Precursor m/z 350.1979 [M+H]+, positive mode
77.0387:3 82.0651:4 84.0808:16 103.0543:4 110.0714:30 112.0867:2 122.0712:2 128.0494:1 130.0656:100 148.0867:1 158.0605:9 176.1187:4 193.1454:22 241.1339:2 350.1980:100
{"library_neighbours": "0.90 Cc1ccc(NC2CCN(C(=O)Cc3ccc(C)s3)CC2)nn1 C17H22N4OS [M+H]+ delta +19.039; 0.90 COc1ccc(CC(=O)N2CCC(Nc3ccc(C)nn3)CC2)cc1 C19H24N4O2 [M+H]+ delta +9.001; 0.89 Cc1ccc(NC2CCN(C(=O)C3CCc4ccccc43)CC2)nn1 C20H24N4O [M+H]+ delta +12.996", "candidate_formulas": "C20H23N5O (+1.0 ppm), C16H29ClFN3O2 (-7.5 ppm), C20H28FNOS (+8.8 ppm); 31 CHNOPSFCl formulas within 10 ppm", "formula": "C20H23N5O", "rdbe": "12", "smiles": "Cc1ccc(NC2CCN(C(=O)Cc3c[nH]c4ccccc34)CC2)nn1", "instrument": "Bruker timsTOF Pro 2", "collision_energy": "stepped 20/40/60 eV", "ccs": "176.8"}
